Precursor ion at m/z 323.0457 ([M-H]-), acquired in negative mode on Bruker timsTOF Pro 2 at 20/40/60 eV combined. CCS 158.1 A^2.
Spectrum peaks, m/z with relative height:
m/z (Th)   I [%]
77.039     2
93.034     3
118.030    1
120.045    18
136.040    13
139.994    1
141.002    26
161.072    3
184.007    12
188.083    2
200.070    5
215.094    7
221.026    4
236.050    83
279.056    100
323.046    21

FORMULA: C12H12N4O5S
NAME: 4-(4-carbamoylbenzenesulfonamido)-1-methyl-1H-pyrazole-5-carboxylic acid
SMILES: O=C(O)c1c(NS(=O)(=O)c2ccc(C(N)=O)cc2)cnn1C
